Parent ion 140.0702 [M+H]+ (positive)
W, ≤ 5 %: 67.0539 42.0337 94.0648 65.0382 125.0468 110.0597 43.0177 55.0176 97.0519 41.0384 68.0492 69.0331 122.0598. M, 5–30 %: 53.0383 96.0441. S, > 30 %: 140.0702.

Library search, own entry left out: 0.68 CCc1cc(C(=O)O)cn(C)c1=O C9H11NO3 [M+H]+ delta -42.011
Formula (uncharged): C7H9NO2
State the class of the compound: Methylpyridines
Substructures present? pyridine
Elucidated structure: Cc1c(O)c(=O)ccn1C
Any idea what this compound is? deferiprone
MS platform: Orbitrap ID-X, MSn scans merged into one pseudo-MS2
CE: NCE 20/40/45/60 merged
